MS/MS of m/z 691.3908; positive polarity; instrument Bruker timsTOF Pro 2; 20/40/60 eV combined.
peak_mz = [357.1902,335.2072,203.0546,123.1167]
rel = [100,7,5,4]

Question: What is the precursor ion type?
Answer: [2M+Na]+
Question: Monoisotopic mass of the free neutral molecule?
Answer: 334.2005
Question: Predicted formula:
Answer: C17H26N4O3
Question: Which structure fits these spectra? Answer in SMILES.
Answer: n1(C)c(NC2C(C)C(OC)C2(CC)CC)c(C#N)c(=O)n(C)c1=O
